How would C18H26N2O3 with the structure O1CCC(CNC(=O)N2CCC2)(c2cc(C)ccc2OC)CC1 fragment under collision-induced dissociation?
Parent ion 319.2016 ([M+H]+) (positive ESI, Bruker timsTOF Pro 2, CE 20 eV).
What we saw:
Large (30-100%)	319.2027
Medium (5-30%)	101.0718,123.0820,135.0814,149.0605,167.1191,173.0968,175.1124,189.1284,197.1292,201.1282,219.1389,262.1458
Small (0-5%)	84.0455,97.0658
